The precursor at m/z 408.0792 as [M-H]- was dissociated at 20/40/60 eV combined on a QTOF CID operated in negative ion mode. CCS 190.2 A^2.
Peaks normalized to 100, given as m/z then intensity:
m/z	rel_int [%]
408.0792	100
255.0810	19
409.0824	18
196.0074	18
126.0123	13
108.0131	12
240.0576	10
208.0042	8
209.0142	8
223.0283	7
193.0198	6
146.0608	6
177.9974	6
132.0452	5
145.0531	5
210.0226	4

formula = C18H20ClN3O4S
groups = amide, sulfonamide, benzene ring, aryl chloride
smiles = CN(CC(=O)Nc1ccc(Cl)cc1)C(=O)c1cccc(S(=O)(=O)N(C)C)c1
